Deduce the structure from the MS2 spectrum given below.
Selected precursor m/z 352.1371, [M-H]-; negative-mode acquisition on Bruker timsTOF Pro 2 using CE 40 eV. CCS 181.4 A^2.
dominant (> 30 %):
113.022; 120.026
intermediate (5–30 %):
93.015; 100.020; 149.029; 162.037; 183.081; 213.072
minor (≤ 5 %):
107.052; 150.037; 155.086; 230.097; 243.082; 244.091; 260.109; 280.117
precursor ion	C18H20F2NO4-
formula	C18H21F2NO4
smiles	O=C(O)CCN(Cc1cccc(F)c1F)C(=O)C1CC12CCOCC2
